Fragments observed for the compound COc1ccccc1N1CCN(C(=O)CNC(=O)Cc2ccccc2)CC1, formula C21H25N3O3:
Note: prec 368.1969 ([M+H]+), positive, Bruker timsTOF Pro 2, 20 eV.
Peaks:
193.134	999	C11H17N2O+
368.198	557	C21H26N3O3+
250.156	104	C13H20N3O2+
176.071	57	C10H10NO2+
148.076	30	C9H10NO+
